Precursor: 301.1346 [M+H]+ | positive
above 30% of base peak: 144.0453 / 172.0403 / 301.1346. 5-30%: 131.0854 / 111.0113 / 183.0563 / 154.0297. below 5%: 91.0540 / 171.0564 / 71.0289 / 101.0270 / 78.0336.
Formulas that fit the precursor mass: C17H17FN2O2 (-0.3 ppm), C11H25ClN2O3S (-0.4 ppm), C12H18ClFN6 (+2.6 ppm), C13H26Cl2O3 (+4.7 ppm); 19 CHNOPSFCl formulas within 5 ppm. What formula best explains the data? C17H17FN2O2. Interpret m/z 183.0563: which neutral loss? C9H10. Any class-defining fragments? 91.0540 = benzyl/tropylium. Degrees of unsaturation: 10. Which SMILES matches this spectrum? COc1cnc(C(=O)N2CCC(c3ccccc3)C2)c(F)c1. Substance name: 3-fluoro-5-methoxy-2-(3-phenylpyrrolidine-1-carbonyl)pyridine. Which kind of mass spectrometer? Orbitrap ID-X, MSn scans merged into one pseudo-MS2. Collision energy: stepped or merged NCE 20/30/40/60.
